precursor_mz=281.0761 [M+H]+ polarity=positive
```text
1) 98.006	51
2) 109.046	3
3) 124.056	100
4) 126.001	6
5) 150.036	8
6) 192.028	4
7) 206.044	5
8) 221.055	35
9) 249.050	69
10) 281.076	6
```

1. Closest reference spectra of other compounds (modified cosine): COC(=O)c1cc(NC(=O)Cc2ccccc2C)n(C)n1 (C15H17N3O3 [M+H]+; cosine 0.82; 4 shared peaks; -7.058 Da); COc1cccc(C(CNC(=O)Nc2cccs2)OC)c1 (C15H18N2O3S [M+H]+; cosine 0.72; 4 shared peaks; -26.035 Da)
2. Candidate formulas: C14H17O2PS (+0.5 ppm), C13H13FN2O2S (+2.3 ppm), C8H9ClN10 (-4.3 ppm), C13H16N2OS2 (-5.6 ppm); 43 CHNOPSFCl formulas within 10 ppm
3. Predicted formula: C13H13FN2O2S
4. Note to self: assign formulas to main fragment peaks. 249.050 C12H10FN2OS+; 221.055 C11H10FN2S+; 150.036 C8H5FNO+; 124.056 C7H7FN+; 109.046 C7H6F+; 98.006 C4H4NS+
5. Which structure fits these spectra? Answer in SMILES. COCc1ncc(C(=O)NCc2ccc(F)cc2)s1
6. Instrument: Bruker timsTOF Pro 2
7. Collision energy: 20 eV
8. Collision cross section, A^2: 168.7
